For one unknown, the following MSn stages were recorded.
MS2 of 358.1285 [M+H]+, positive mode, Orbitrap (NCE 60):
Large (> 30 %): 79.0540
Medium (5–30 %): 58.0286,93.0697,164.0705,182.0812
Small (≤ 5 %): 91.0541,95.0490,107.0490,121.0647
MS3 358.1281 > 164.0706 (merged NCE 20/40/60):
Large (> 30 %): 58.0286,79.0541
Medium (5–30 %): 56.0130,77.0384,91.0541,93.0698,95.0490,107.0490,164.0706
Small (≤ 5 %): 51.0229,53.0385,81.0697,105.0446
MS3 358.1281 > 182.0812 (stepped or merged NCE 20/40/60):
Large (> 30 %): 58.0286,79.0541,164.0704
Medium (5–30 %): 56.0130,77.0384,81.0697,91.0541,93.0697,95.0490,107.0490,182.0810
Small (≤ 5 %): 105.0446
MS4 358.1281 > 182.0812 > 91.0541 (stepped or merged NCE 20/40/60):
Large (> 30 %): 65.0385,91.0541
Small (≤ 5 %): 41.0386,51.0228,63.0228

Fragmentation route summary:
C19H20NO6+ -(C10H10O4)-> C9H10NO2+
C19H20NO6+ -(C10H8O3)-> C9H12NO3+ -(C2H5NO3)-> C7H7+
{"formula": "C19H19NO6", "smiles": "COc1ccc(C(=O)COC(=O)CN2C(=O)C3CC=CCC3C2=O)cc1"}
